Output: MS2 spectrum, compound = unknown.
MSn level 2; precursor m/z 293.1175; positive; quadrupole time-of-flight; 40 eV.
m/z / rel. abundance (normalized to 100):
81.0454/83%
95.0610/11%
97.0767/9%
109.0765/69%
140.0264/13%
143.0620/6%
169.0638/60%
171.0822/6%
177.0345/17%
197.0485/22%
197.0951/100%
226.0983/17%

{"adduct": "[M+H]+", "formula": "C14H17ClN4O", "smiles": "CCn1nccc1CNc1cc(C(=O)NC)ccc1Cl"}
